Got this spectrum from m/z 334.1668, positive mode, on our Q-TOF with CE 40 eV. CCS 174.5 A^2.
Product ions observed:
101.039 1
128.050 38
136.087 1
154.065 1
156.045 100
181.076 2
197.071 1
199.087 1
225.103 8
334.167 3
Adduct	[M+H]+
Neutral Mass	333.1590
Precursor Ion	C19H20N5O+
Fragments	225.103 C14H13N2O+; 156.045 C10H6NO+; 128.050 C9H6N+
Formula	C19H19N5O
Rdbe	13
Groups	amide, aniline nitrogen, benzene ring, pyridine, piperazine, pyrimidine
Smiles	Cc1nccc(N2CCN(C(=O)c3ccc4cccnc4c3)CC2)n1
